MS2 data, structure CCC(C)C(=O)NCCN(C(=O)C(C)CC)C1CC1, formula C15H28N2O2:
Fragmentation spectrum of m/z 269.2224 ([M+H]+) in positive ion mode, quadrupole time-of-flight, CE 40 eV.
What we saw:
[128.1078, 1000] "C7H14NO+"
[168.1389, 195] "C10H18NO+"
[84.0811, 71] "C5H10N+"
[167.1544, 29] "C10H19N2+"
Ion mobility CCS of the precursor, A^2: 168.6
